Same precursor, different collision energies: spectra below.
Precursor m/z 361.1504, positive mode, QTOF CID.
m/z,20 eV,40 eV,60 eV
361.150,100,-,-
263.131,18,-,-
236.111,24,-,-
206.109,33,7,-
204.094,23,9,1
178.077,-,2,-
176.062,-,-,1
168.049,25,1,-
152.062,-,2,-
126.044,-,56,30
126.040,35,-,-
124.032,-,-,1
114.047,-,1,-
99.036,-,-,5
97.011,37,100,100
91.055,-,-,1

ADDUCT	[M+H]+
FORMULA	C18H21FN4OS
SMILES	CC(=O)N(Cc1ccsc1)C1CC12CCN(c1ncc(F)cn1)CC2
